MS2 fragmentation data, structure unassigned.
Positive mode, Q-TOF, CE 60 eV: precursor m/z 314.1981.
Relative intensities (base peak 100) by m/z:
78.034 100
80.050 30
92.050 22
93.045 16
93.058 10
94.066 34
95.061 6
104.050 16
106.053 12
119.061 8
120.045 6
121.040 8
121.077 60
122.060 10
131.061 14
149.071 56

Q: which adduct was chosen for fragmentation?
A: [M+H]+
Q: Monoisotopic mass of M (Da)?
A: 313.1903
Q: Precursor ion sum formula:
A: C17H24N5O+
Q: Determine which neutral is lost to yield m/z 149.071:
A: C9H15N3
Q: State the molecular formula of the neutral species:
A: C17H23N5O
Q: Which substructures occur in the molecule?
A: amide; pyridine; pyrazole
Q: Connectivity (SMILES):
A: Cc1c(NC(=O)c2cccnc2N(C)C)cnn1C1CCCC1
